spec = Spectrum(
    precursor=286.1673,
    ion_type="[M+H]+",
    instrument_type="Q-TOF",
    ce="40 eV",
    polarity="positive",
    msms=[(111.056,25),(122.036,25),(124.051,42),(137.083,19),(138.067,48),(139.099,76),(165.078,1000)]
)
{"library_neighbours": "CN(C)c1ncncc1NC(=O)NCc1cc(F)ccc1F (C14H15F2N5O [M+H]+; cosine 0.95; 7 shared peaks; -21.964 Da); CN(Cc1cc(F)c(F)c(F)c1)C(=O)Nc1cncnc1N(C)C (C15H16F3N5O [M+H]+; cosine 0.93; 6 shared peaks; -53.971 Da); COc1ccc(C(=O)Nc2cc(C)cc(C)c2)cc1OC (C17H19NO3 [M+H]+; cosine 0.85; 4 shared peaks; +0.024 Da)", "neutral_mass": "285.1590", "formula": "C15H19N5O", "smiles": "CC(NC(=O)Nc1cncnc1N(C)C)c1ccccc1", "name": "3-[4-(dimethylamino)pyrimidin-5-yl]-1-[(1S)-1-phenylethyl]urea"}
